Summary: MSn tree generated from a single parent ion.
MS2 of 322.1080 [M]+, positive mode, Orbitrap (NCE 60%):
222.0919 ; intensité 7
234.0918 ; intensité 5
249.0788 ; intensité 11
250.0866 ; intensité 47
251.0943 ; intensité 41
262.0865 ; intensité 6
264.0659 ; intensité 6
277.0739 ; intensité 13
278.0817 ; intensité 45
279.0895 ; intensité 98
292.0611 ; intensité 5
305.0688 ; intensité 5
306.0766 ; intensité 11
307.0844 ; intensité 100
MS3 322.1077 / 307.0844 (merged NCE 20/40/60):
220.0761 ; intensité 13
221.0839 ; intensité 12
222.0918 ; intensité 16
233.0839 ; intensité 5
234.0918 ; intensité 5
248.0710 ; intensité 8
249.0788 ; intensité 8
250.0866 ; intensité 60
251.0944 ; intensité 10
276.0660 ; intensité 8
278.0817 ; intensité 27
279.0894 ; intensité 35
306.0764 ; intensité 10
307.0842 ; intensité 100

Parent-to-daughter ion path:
C19H16NO4+, minus CH3 gives C18H13NO4+
Question: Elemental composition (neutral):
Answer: C19H16NO4+
Question: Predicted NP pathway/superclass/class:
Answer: Alkaloids > Tyrosine alkaloids > Protoberberine alkaloids
Question: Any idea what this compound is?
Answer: Groenlandicine
Question: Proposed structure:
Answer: COc1cc2c(cc1O)CC[n+]1cc3c4c(ccc3cc1-2)OCO4
